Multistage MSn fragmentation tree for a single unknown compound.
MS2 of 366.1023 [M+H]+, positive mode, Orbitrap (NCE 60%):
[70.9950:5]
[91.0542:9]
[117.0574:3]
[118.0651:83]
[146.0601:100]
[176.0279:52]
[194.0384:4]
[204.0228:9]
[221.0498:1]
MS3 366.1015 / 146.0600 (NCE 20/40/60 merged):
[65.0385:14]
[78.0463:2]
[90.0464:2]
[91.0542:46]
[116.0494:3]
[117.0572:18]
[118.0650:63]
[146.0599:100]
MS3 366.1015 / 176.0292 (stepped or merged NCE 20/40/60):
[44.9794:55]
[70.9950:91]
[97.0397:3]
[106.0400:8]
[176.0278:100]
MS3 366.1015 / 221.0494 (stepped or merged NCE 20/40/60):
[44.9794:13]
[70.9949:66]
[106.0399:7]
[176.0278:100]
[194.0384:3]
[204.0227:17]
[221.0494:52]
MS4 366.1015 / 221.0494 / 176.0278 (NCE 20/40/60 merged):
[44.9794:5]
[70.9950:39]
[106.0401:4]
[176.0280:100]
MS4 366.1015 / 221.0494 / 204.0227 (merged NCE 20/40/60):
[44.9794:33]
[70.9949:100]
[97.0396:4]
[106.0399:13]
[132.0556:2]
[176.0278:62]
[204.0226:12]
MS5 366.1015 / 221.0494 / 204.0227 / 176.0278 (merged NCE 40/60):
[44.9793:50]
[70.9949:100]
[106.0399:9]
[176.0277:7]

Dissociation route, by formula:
C18H16N5O2S+, minus C9H8N4OS gives C9H8NO+
C18H16N5O2S+, minus C9H7NO gives C9H9N4OS+, minus CH3NO gives C8H6N3S+
C18H16N5O2S+, minus C9H7NO gives C9H9N4OS+, minus H3N gives C9H6N3OS+, minus CO gives C8H6N3S+
Formula	C18H15N5O2S
Smiles	O=C(Cc1csc(-c2ncccn2)n1)NCc1ccc2c(c1)CC(=O)N2
